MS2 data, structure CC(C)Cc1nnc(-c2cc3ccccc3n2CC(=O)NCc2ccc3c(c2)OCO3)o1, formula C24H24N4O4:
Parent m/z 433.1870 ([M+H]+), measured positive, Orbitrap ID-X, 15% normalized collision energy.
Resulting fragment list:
m/z = 135.0434 254.1291 282.1236 355.1505 433.1870
Intensity = 1000 28 236 77 164
